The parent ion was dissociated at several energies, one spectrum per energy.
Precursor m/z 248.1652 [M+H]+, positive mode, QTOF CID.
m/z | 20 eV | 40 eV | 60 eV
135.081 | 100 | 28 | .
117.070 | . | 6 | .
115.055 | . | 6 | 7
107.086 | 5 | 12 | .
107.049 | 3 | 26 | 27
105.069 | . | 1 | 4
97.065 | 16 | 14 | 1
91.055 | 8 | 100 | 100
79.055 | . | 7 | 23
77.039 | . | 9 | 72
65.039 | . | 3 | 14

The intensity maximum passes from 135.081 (C9H11O+) at low energy to 91.055 (C7H7+) at high energy.
1. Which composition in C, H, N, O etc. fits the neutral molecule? C15H21NO2
2. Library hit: N-[(2-ethoxyphenyl)methyl]-2,2-dimethylcyclopropane-1-carboxamide
3. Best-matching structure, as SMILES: c1ccc(OCC)c(CNC(=O)C2CC2(C)C)c1
